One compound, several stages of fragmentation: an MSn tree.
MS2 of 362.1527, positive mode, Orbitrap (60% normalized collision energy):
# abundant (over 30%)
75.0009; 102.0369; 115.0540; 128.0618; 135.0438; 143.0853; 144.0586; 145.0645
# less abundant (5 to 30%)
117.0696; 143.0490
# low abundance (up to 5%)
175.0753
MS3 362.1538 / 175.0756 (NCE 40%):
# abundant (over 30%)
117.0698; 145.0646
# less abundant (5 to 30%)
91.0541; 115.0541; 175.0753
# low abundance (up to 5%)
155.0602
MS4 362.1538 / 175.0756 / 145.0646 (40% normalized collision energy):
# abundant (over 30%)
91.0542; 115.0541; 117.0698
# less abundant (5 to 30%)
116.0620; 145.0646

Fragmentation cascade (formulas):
C18H24N3O3S+, minus C7H13N3OS gives C11H11O2+, minus CH2O gives C10H9O+
{"adduct": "[M+H]+", "formula": "C18H23N3O3S", "smiles": "CCCc1nsc(NCC2(c3ccc4c(c3)OCO4)CCOCC2)n1"}
